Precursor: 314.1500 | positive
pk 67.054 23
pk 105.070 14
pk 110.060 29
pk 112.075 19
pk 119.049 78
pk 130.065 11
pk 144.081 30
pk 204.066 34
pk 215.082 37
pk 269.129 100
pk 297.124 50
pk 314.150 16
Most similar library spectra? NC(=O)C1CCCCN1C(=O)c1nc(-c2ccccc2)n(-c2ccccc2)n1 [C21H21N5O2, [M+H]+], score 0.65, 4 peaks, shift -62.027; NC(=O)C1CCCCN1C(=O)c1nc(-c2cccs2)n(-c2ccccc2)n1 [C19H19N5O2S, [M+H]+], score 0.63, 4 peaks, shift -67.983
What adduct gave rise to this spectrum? [M+H]+
Which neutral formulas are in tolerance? C17H19N3O3 (+0.3 ppm), C9H23N5O5S (+2.3 ppm), C12H22F3N3OS (-2.7 ppm), C11H20N7O2P (+3.6 ppm), C12H19F4N3O2 (+4.4 ppm); 17 CHNOPSFCl formulas within 5 ppm
Which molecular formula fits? C17H19N3O3
Major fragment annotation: 297.124 C17H17N2O3+, 269.129 C16H17N2O2+, 215.082 C12H11N2O2+, 144.081 C10H10N+, 130.065 C9H8N+, 112.075 C6H10NO+, 110.060 C6H8NO+, 67.054 C5H7+
Neutral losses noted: H3N (ammonia) to 297.124; CH3NO (formamide (or NH3 + CO)) to 269.129
Connectivity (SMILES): Cc1ccc(-c2cc(C(=O)N3CCC(C(N)=O)CC3)no2)cc1
Which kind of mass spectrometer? Orbitrap ID-X
Which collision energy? NCE 20/30/60 merged
